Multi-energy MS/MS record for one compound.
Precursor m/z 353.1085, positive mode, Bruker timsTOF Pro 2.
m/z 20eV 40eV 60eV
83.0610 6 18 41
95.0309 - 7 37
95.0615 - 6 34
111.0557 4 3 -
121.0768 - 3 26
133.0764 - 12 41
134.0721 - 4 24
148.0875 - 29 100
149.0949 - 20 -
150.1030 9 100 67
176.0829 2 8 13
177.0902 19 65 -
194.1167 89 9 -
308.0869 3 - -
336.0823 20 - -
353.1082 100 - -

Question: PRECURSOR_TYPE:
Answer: [M+H]+
Question: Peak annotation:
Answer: 336.0823 C15H15FN3O3S+; 150.1030 C8H12N3+; 133.0764 C8H9N2+; 83.0610 C4H7N2+
Question: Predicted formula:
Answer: C15H17FN4O3S
Question: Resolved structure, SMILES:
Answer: c1cccc(S(=O)(=O)NC2CCC(=O)NC2c2ccnn2C)c1F
